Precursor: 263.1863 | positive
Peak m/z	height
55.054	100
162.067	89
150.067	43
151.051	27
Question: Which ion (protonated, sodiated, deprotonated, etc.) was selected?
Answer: [M+H]+
Question: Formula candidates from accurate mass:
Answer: C14H30S2 (+0.5 ppm), C14H22N4O (-1.3 ppm), C7H19FN10 (+4.6 ppm); 4 CHNOPSFCl formulas within 5 ppm
Question: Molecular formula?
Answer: C14H22N4O
Question: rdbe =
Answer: 6
Question: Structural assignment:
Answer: CNC(=O)Nc1cnc(N2CCCCC2C)c(C)c1
Question: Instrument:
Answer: Orbitrap ID-X
Question: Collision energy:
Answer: NCE 60
